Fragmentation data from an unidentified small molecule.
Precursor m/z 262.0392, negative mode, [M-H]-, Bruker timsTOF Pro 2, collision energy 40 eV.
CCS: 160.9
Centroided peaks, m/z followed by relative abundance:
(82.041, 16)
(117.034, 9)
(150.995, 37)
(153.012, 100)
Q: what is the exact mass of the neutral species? 263.0462. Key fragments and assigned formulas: 153.012 C8H6ClO-, 150.995 C8H4ClO-, 117.034 C8H5O-, 82.041 C3H4N3-. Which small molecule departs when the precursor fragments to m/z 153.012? C4H3N3O. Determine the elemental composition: C12H10ClN3O2. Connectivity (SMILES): O=C(Nc1cn[nH]c1)C1Cc2cc(Cl)ccc2O1.
